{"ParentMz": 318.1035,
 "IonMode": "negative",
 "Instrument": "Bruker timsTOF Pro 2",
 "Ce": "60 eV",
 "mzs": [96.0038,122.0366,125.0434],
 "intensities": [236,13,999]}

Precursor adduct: [M-H]-
Identify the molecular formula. C14H17N5O2S
Identify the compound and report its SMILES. Cn1cc(C(N)=O)c(NC(=O)c2scnc2C2CCCC2)n1
Can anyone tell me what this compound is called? N-(4-carbamoyl-1-methyl-1H-pyrazol-3-yl)-4-cyclopentyl-1,3-thiazole-5-carboxamide
